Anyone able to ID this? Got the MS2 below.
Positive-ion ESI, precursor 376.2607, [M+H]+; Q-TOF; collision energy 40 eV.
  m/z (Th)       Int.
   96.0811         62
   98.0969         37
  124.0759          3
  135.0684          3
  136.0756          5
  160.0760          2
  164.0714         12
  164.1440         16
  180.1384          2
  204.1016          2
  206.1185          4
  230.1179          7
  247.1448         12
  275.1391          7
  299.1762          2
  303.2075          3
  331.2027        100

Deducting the [M+H]+ adduct from the precursor gives 376.2607 - 1.0073 = 375.2534 Da.
Tolerance 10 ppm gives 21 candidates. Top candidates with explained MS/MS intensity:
C14H33N9OS +1.5 ppm, 99%
C21H33N3O3 +3.3 ppm, 99%
C16H34ClN7O +5.6 ppm, 97%
C15H34N7O2P +6.0 ppm, 86%
Tie-break: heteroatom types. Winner C21H33N3O3 (+3.3 ppm, RDBE 7); runner-up C14H33N9OS needs more element kinds.
Major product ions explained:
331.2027 C19H27N2O3+, loss of dimethylamine or ethylamine (C2H7N)
275.1391 C15H19N2O3+, loss of C6H15N
247.1448 C14H19N2O2+, loss of C7H15NO
230.1179 C14H16NO2+, loss of C7H18N2O
164.1440 C11H18N+, loss of C10H16N2O3
164.0714 C9H10NO2+, loss of C12H24N2O
136.0756 C8H10NO+, loss of C13H24N2O2
98.0969 C6H12N+, loss of C15H22N2O3
96.0811 C6H10N+, loss of C15H24N2O3
For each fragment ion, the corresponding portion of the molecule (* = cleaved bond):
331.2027 *C(=O)c1ccc(OC)c(NCC2CCN(C(=O)CC(C)C)CC2)c1
275.1391 *C(=O)c1ccc(OC)c(NCC2CCN(C(*)=O)CC2)c1
136.0756 *CNc1cc(*)ccc1OC
98.0969 *CC1CCN(*)CC1
Best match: 4-methoxy-N,N-dimethyl-3-({[1-(3-methylbutanoyl)piperidin-4-yl]methyl}amino)benzamide (C21H33N3O3), SMILES COc1ccc(C(=O)N(C)C)cc1NCC1CCN(C(=O)CC(C)C)CC1
